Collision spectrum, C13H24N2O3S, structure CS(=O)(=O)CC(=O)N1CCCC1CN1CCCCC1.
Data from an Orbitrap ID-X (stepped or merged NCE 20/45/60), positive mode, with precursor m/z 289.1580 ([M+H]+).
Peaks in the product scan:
- minor (0-5%): 67.0541 [C5H7+], 86.0963 [C5H12N+]
- moderate (5-30%): 68.0492 [C4H6N+], 82.0649 [C5H8N+], 83.0727 [C5H9N+], 84.0807 [C5H10N+], 97.0884 [C6H11N+], 98.0963 [C6H12N+], 140.0707, 169.1702 [C10H21N2+]
- major (30-100%): 125.0835 [C7H11NO+], 204.0693 [C8H14NO3S+], 289.1585 [C13H25N2O3S+]
